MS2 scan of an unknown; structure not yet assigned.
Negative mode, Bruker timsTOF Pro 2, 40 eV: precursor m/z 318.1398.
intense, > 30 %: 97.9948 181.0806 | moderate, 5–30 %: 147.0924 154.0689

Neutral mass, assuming [M-H]-: 318.1398 + 1.0073 = 319.1471 Da.
31 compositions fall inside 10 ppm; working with C15H21N5OS (+1.2 ppm; RDBE 8).
Candidate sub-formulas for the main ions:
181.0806 C9H13N2S-, loss of C6H7N3O
154.0689 C8H12NS-, loss of C7H8N4O
97.9948 C3H2N2S-, loss of C12H18N3O
Our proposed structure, Cn1nccc1CNC(=O)Nc1ncc(C2CCCCC2)s1, matches the formula C15H21N5OS.
